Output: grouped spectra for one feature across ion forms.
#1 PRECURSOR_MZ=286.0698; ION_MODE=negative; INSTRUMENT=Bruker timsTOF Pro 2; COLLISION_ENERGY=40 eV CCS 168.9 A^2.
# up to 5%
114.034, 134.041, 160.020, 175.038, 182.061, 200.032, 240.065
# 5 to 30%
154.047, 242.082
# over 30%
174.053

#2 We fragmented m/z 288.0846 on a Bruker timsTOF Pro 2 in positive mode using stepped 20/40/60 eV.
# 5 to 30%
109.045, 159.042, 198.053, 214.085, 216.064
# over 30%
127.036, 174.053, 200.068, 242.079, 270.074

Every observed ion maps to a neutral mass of 287.0771 from 286.0698 as [M-H]-; 287.0773 from 288.0846 as [M+H]+.
1. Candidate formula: C13H12F3NO3
2. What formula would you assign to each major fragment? from the [M-H]- precursor, 242.082 C12H11F3NO-, 174.053 C8H7F3N-, 154.047 C8H6F2N-, 134.041 C8H5FN-
3. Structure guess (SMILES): C(=O)(O)C1CC1C(=O)Nc1ccc(C)c(C(F)(F)F)c1
